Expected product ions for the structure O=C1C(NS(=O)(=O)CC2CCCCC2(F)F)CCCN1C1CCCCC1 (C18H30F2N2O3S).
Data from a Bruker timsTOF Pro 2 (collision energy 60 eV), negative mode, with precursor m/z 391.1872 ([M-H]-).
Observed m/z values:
63.963,999 "O2S-"
78.974,34 "HNO2S-"
96.045,29 "C5H6NO-"
111.056,65 "C5H7N2O-"
115.032,28
160.109,44
160.114,112
163.119,40
163.125,52
167.155,29 "C10H19N2-"
178.124,30
193.131,49 "C9H20FNS-"
195.152,31
259.110,32
CCS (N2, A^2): 193.6
